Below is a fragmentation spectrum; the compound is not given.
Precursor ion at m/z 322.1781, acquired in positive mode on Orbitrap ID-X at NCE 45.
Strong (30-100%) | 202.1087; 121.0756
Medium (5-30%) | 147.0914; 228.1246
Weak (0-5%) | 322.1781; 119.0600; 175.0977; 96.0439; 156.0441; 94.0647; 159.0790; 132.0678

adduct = [M+H]+
neutral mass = 321.1702
precursor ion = C17H20N7+
fragments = 202.1087 C10H12N5+; 147.0914 C9H11N2+; 121.0756 C7H9N2+
formula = C17H19N7
rdbe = 12
groups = pyridine; piperazine; pyrazole; pyrimidine
smiles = Cc1cnn(-c2cc(N3CCN(c4ccccn4)CC3)ncn2)c1
